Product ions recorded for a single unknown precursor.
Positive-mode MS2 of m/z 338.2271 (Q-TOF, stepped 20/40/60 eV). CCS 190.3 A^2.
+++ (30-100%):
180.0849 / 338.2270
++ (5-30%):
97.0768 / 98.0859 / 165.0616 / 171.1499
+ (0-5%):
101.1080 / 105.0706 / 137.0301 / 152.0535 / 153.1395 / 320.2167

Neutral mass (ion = [M+H]+): 338.2271 - 1.0073 = 337.2198 Da.
19 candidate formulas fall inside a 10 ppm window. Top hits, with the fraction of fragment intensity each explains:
C18H31N3OS +3.1 ppm, 93%
C10H27N9O4 +3.6 ppm, 88%
C15H27N7O2 -8.3 ppm, 33%
Note: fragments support C18H31N3OS best. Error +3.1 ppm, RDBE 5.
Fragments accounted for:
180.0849 C10H14NS+, loss of C8H18N2O
171.1499 C9H19N2O+, loss of C9H13NS
165.0616 C9H11NS+, loss of C9H21N2O
137.0301 C7H7NS+, loss of C11H25N2O
98.0859 C5H10N2+, loss of C13H22NOS
97.0768 C5H9N2+, loss of C13H23NOS
Substructure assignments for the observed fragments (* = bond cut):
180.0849 *Cc1nc2c(s1)CC(C)(C)CC2
171.1499 *CN1CCN(CC(C)(C)O)CC1
165.0616 *c1nc2c(s1)CC(C)(C)CC2
What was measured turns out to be CC(C)(O)CN1CCN(Cc2nc3c(s2)CC(C)(C)CC3)CC1, i.e. C18H31N3OS.
